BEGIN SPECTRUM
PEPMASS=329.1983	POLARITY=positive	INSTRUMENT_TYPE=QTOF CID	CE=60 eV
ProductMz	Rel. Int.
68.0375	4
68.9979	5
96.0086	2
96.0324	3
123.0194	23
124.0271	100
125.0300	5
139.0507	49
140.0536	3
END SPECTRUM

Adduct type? [M+H]+. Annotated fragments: 139.0507 C6H7N2O2+, 124.0271 C5H4N2O2+, 123.0194 C5H3N2O2+. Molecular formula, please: C18H24N4O2. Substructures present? amide; methoxy; aniline nitrogen; benzene ring; piperazine; pyrazole. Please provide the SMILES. CCC1CN(c2ccccc2)CCN1C(=O)c1cnn(C)c1OC.
